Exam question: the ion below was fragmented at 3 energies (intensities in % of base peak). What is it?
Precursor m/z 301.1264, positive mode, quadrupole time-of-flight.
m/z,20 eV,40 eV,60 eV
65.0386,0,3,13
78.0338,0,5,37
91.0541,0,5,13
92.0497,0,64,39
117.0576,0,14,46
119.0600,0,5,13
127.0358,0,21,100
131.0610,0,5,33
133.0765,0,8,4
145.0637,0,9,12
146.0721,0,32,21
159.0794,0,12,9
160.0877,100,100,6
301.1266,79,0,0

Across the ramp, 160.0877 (C9H10N3+) is the base peak at the low end and 127.0358 (C7H5F2+) at the high end.
ADDUCT	[M+H]+
FRAGMENTS	160.0877 C9H10N3+, 159.0794 C9H9N3+, 146.0721 C8H8N3+, 145.0637 C8H7N3+, 127.0358 C7H5F2+, 119.0600 C7H7N2+, 92.0497 C6H6N+, 91.0541 C7H7+
FORMULA	C16H14F2N4
SMILES	Fc1ccc(F)c(CNCc2ccc(-n3cccn3)nc2)c1
